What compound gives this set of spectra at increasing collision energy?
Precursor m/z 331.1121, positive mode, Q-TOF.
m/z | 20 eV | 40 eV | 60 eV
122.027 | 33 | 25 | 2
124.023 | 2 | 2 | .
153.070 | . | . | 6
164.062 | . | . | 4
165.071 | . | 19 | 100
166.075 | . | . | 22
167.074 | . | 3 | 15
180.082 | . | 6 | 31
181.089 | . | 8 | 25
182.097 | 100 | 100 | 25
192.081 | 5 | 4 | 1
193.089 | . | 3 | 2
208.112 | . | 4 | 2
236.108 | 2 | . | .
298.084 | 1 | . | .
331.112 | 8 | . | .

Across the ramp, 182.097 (C13H12N+) is the base peak at the low end and 165.071 (C13H9+) at the high end.
Precursor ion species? [M+H]+
For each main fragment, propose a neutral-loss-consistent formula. 182.097 C13H12N+; 180.082 C13H10N+; 165.071 C13H9+; 122.027 C3H8NO2S+
Formula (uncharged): C17H18N2O3S
Putative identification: N-(9H-fluoren-2-yl)-2-methanesulfonamidopropanamide
Structure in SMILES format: CC(NS(C)(=O)=O)C(=O)Nc1ccc2c(c1)Cc1ccccc1-2
